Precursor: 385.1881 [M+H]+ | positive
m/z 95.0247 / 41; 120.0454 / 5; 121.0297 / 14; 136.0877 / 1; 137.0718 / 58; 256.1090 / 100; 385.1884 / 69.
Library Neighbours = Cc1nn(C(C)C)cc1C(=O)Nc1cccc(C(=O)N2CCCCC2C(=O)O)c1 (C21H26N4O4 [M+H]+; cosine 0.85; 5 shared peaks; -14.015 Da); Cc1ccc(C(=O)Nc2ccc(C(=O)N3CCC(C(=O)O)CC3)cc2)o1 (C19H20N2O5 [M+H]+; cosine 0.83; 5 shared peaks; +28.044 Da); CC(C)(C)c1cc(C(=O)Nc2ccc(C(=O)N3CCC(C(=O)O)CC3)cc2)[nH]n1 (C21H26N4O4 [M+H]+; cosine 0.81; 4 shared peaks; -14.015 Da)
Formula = C20H24N4O4
Precursor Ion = C20H25N4O4+
Fragments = 256.1090 C14H14N3O2+; 137.0718 C7H9N2O+; 121.0297 C7H5O2+; 120.0454 C7H6NO+; 95.0247 C4H3N2O+
Smiles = CC(C)n1ccc(C(=O)Nc2ccc(C(=O)N3CCC(C(=O)O)CC3)cc2)n1
Instrument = Bruker timsTOF Pro 2
Collision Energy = stepped 20/40/60 eV
Ccs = 205.9
